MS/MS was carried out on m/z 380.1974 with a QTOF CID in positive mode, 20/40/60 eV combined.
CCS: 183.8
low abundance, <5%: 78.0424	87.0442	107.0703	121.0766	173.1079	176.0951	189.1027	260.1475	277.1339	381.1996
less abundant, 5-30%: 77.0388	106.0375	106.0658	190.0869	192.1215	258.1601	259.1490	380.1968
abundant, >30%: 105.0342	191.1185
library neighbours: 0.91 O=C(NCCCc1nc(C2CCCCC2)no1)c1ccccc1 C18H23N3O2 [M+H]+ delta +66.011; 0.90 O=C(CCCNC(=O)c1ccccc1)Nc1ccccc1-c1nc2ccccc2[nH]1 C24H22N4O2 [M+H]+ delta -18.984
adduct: [M+H]+
formula: C22H25N3O3
smiles: C(=O)(CCCNC(=O)c1ccccc1)Nc1ccc(N2CCCC2=O)c(C)c1
